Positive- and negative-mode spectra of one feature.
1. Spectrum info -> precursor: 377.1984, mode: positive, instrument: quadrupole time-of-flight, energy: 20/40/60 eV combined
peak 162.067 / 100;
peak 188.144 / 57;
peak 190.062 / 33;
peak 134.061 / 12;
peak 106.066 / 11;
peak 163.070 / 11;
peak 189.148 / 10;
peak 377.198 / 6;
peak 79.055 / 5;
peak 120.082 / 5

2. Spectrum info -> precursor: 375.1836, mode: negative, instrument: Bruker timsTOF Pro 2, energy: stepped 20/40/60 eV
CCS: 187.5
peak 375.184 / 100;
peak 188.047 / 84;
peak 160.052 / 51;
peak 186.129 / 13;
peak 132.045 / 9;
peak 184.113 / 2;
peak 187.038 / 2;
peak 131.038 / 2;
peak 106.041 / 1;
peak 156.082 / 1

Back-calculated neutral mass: 376.1911 from 377.1984 as [M+H]+, 376.1909 from 375.1836 as [M-H]-.
{"formula": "C22H24N4O2", "fragments": "from the [M-H]- precursor, 188.047 C9H6N3O2-; 186.129 C13H16N-; 160.052 C8H6N3O-; 132.045 C8H6NO-", "smiles": "Cc1[nH]c2ccnn2c(=O)c1CC(=O)N1c2ccccc2C2(C)CCCCC12"}
